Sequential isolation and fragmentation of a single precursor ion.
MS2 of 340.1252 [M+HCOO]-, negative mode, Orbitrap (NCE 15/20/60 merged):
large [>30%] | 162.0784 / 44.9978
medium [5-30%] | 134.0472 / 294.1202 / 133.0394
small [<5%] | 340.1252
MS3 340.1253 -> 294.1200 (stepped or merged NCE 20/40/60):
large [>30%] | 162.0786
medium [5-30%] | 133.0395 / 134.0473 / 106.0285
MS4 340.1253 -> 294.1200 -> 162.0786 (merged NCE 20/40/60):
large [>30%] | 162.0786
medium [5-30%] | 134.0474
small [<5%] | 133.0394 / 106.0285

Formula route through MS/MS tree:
C13H18N5O6- -(CH2O2)-> C12H16N5O4- -(C5H8O4)-> C7H8N5-
Formula	C12H17N5O4
Smiles	CCNc1ncnc2c1ncn2C1OC(CO)C(O)C1O
Name	n6-ethyladenosine
